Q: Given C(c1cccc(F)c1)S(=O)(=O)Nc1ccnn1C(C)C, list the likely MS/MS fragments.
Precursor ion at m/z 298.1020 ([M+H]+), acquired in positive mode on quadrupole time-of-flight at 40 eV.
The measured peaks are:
82.0393 (4, C3H4N3+), 83.0286 (4), 83.0473 (5), 96.0555 (4), 109.0449 (100, C7H6F+), 130.0071 (33, C3H4N3OS+)
Collision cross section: 162.4
